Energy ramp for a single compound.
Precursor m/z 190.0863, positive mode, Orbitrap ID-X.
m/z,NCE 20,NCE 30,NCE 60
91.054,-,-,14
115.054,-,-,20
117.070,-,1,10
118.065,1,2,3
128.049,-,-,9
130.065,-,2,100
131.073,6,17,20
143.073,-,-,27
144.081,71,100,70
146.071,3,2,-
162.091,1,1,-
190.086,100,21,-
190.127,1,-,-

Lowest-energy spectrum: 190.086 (C11H12NO2+) on top. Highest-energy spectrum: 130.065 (C9H8N+) on top.
Q: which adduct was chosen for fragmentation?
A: [M+H]+
Q: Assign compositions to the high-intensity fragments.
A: 144.081 C10H10N+; 143.073 C10H9N+; 131.073 C9H9N+; 130.065 C9H8N+; 115.054 C9H7+
Q: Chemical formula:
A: C11H11NO2
Q: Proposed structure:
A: Cc1cc2ccccc2n1CC(=O)O
